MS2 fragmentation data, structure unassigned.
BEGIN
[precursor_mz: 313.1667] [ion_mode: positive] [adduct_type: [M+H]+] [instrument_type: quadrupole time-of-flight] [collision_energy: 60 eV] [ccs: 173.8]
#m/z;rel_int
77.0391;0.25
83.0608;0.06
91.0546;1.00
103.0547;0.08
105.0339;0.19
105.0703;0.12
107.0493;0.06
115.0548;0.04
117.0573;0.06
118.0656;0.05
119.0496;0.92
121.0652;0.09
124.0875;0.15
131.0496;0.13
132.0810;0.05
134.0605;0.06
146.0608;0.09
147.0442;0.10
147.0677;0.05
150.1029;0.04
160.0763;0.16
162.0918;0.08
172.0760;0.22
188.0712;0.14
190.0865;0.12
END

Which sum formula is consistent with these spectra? C17H20N4O2. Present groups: lactam, aniline nitrogen, benzene ring, pyrimidine. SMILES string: Cc1cc(NCCN2Cc3ccccc3OCC2=O)nc(C)n1.
